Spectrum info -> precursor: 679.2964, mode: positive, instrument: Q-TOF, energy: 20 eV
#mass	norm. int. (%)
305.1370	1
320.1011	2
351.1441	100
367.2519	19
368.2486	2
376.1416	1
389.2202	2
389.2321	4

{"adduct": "[2M+Na]+", "formula": "C17H20N4O3", "smiles": "CNC(=O)c1cc(OC2CCN(C(=O)c3cc[nH]c3C)C2)ccn1", "name": "N-methyl-4-{[1-(2-methyl-1H-pyrrole-3-carbonyl)pyrrolidin-3-yl]oxy}pyridine-2-carboxamide"}
